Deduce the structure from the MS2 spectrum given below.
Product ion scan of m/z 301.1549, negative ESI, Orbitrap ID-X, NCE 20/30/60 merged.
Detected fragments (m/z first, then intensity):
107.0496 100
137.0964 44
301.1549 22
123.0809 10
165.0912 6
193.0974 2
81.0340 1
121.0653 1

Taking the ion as [M-H]-, the neutral mass is 301.1549 + 1.0073 = 302.1622 Da.
Accurate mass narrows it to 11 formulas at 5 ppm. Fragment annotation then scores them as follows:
C11H23N6O2P +0.5 ppm, 100%
C10H19FN8O2 +2.2 ppm, 100%
C17H22N2O3 -2.9 ppm, 100%
Result: C17H22N2O3 (-2.9 ppm, RDBE 8). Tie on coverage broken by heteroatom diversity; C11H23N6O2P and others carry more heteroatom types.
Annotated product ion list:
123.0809 C8H11O-, loss of C9H10N2O2
107.0496 C7H7O-, loss of C10H14N2O2
Which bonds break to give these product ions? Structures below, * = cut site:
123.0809 *COc1ccccc1C
107.0496 *Oc1ccccc1C
Formula C17H22N2O3 - structure Cc1ccccc1OCC(=O)NN=C1CC(=O)CC(C)(C)C1.
